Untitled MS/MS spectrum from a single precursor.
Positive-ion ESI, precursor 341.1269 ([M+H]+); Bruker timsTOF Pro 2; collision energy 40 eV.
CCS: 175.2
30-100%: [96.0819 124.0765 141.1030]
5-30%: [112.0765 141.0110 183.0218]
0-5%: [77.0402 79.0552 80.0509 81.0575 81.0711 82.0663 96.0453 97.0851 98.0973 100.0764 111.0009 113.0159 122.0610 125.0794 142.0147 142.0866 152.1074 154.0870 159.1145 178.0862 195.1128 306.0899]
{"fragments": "142.0866 C7H12NO2+; 141.1030 C7H13N2O+; 141.0110 C7H6ClO+; 124.0765 C7H10NO+; 113.0159 C6H6Cl+; 112.0765 C6H10NO+; 96.0819 C6H10N+; 82.0663 C5H8N+", "diagnostic_ions": "77.0402 = phenyl", "formula": "C16H21ClN2O4", "rdbe": "7", "groups": "amide, alcohol, benzene ring, piperidine, aryl chloride", "smiles": "NC(=O)CC1(O)CCCN(C(=O)CCOc2ccc(Cl)cc2)C1"}
